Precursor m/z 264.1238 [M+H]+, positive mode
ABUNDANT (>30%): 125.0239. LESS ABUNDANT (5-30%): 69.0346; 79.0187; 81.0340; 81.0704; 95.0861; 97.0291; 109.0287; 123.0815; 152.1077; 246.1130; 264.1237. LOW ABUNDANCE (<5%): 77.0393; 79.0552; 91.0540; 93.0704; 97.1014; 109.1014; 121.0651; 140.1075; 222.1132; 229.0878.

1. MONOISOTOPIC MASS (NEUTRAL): 263.1158
2. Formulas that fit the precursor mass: C11H18FNO5 (-1.4 ppm), C14H17NO4 (+2.9 ppm), C9H17F4NO3 (+7.9 ppm), C14H18ClN3 (-9.1 ppm), C5H16F3N7S (+9.6 ppm); 16 CHNOPSFCl formulas within 10 ppm
3. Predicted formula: C14H17NO4
4. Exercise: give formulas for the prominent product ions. 125.0239 C6H5O3+; 109.0287 C6H5O2+; 97.0291 C5H5O2+; 95.0861 C7H11+; 79.0187 C5H3O+
5. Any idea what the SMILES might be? C1CCCC=C1CC(=O)NCc1ccc(C(=O)O)o1
6. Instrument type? Bruker timsTOF Pro 2
7. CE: stepped 20/40/60 eV
